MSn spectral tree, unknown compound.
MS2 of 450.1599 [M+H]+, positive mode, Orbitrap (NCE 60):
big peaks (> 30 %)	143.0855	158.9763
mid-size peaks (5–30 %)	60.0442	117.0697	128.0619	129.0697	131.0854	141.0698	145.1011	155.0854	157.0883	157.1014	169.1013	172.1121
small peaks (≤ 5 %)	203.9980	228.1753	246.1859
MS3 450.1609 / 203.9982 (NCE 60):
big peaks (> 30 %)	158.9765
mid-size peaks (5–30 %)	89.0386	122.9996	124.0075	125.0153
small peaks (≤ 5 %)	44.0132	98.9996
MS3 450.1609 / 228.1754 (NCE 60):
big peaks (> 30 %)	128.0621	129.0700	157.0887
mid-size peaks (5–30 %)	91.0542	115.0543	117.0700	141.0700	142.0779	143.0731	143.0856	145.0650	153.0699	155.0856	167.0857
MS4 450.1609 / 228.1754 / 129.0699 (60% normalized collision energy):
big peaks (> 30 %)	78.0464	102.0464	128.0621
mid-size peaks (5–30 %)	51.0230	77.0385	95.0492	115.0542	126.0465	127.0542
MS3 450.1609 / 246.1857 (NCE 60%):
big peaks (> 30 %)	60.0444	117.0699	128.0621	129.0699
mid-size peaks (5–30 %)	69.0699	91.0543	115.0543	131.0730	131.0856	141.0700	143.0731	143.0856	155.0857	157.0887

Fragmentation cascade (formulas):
C24H30Cl2NO3+, minus C16H22O2 gives C8H8Cl2NO+
C24H30Cl2NO3+, minus C8H8Cl2O3 gives C16H22N+, minus C6H13N gives C10H9+
C24H30Cl2NO3+, minus C8H6Cl2O2 gives C16H24NO+
- Formula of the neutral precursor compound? C24H29Cl2NO3
- Proposed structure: CC1c2cccc(CCC(C)(C)O)c2CC(CO)N1C(=O)Cc1c(Cl)cccc1Cl
- Assigned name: Mevidalen
